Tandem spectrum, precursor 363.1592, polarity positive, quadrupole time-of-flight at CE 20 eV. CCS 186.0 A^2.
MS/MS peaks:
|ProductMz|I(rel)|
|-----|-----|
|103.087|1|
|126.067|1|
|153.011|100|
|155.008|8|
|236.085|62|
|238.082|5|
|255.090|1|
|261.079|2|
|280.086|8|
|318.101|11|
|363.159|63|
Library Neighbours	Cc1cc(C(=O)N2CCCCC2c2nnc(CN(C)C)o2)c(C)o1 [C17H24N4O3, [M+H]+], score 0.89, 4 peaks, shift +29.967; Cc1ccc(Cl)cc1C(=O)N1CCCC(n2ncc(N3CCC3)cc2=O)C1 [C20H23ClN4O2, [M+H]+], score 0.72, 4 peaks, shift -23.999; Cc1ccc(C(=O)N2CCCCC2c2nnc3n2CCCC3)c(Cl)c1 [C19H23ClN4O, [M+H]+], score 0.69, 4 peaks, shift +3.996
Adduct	[M+H]+
Formula	C18H23ClN4O2
Neutral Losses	C2H7N (dimethylamine or ethylamine) to 318.101
Smiles	Cc1ccc(C(=O)N2CCCCC2c2nnc(CN(C)C)o2)cc1Cl
Name	({5-[1-(3-chloro-4-methylbenzoyl)piperidin-2-yl]-1,3,4-oxadiazol-2-yl}methyl)dimethylamine
